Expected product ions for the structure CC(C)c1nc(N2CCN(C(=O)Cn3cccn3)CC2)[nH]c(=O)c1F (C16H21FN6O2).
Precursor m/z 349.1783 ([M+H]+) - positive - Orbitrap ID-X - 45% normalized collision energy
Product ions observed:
high:
81.0446,109.0396,198.1037,241.1460
mid:
70.0650,72.0443,152.0817,172.0883,178.0977,196.0882,221.1399,224.1195,239.1302,253.1459,349.1779
low:
44.0495,84.0806,142.0972,238.1229,329.1725
